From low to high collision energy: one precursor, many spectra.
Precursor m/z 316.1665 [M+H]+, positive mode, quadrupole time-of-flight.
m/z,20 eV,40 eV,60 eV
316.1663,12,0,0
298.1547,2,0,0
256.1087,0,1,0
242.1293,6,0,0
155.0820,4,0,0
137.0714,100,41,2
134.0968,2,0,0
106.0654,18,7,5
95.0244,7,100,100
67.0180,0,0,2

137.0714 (C7H9N2O+) is most intense at low collision energy but is overtaken by 95.0244 (C4H3N2O+) at high collision energy.
FORMULA	C17H21N3O3
SMILES	CC(Cc1ccc(NC(=O)c2ccn(C(C)C)n2)cc1)C(=O)O
